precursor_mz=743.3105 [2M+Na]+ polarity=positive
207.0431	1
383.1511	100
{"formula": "C18H24N4O2S", "precursor_ion": "C36H48N8NaO4S2+", "instrument": "Bruker timsTOF Pro 2", "collision_energy": "stepped 20/40/60 eV", "ccs": "278.3"}
